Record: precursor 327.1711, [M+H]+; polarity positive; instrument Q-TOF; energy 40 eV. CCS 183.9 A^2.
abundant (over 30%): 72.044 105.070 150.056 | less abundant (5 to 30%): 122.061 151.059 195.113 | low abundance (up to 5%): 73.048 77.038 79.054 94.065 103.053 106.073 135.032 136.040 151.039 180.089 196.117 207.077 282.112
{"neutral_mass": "326.1630", "precursor_ion": "C19H23N2O3+", "fragments": "195.113 C10H15N2O2+; 150.056 C8H8NO2+; 122.061 C7H8NO+; 105.070 C8H9+; 72.044 C3H6NO+", "diagnostic_ions": "77.038 = phenyl", "formula": "C19H22N2O3", "rdbe": "10", "groups": "amide, methoxy, benzene ring", "smiles": "COc1cc(C(=O)N(C)C)ccc1NC(=O)Cc1ccccc1C", "name": "3-methoxy-N,N-dimethyl-4-[2-(2-methylphenyl)acetamido]benzamide"}
